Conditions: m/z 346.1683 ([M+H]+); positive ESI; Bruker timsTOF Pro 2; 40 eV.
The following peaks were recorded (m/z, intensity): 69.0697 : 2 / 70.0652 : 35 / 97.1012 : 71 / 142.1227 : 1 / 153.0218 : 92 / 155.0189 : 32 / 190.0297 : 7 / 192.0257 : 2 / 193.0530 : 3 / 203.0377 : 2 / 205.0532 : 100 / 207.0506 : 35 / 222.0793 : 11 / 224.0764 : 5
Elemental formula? C19H24ClN3O. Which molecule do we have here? 5-chloro-2-[1-(3-methylcyclohexanecarbonyl)pyrrolidin-2-yl]-1H-1,3-benzodiazole. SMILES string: CC1CCCC(C(=O)N2CCCC2c2nc3cc(Cl)ccc3[nH]2)C1.
